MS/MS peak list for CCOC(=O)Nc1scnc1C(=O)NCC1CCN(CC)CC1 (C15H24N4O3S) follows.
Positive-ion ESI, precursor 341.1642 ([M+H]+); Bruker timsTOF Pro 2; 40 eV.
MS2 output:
# LARGE, 30-100%
126.128,152.976
# MEDIUM, 5-30%
170.987,295.123
# SMALL, 0-5%
72.082,84.082,98.097,124.113,126.997,143.155,169.134,199.018
Ion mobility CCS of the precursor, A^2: 179.5
